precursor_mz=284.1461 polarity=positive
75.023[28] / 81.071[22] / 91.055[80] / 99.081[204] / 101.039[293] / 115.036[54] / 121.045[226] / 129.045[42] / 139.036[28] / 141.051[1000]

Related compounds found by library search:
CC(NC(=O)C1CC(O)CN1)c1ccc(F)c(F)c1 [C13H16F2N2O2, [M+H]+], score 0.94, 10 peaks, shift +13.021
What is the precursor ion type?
[M+H]+
Candidate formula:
C15H19F2NO2
Diagnostic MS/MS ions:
91.055 = benzyl/tropylium
Structure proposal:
CC1CC(C)C(C(=O)NC(C)c2ccc(F)c(F)c2)O1
Proper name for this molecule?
N-[1-(3,4-difluorophenyl)ethyl]-3,5-dimethyloxolane-2-carboxamide
Which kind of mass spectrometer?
Bruker timsTOF Pro 2
CE:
40 eV
Collision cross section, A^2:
236.7
